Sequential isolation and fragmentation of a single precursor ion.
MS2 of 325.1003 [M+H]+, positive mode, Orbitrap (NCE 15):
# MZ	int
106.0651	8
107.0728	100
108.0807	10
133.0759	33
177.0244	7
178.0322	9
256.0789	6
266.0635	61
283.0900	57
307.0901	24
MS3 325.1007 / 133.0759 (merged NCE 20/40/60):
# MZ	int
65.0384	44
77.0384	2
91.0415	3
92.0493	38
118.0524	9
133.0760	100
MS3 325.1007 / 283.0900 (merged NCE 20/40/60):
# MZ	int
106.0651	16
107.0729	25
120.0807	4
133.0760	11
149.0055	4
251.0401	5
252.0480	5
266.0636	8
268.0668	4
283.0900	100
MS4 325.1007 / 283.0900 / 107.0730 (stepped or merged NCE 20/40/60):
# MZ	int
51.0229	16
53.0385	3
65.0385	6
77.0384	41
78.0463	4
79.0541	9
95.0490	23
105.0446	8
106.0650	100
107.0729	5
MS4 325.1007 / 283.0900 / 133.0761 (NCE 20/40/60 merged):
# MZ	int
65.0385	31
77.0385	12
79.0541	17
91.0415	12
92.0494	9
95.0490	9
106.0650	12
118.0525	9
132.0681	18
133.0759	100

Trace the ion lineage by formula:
C18H17N2O2S+, minus C10H8O2S gives C8H9N2+
C18H17N2O2S+, minus C2H2O gives C16H15N2OS+, minus C9H6NOS gives C7H9N+
C18H17N2O2S+, minus C2H2O gives C16H15N2OS+, minus C8H6OS gives C8H9N2+
Formula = C18H16N2O2S
Smiles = CC(=O)Oc1c(C=NN(C)c2ccccc2)sc2ccccc12
